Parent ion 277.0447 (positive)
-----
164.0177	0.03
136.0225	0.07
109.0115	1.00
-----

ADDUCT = [M+H]+
FORMULA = C13H9FN2O2S
SMILES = O=c1ccc(F)cn1Cc1coc(-c2cccs2)n1
NAME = 5-fluoro-1-{[2-(thiophen-2-yl)-1,3-oxazol-4-yl]methyl}-1,2-dihydropyridin-2-one
INSTRUMENT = Bruker timsTOF Pro 2
COLLISION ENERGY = 40 eV
CCS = 155.1
